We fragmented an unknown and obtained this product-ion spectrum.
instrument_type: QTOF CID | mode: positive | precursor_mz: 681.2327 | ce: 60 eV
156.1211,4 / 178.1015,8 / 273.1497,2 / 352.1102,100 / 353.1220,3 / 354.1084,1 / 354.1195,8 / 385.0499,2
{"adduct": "[2M+Na]+", "formula": "C14H20FN3O3S", "smiles": "NC(=O)CCN1CCC(NS(=O)(=O)c2ccc(F)cc2)CC1"}
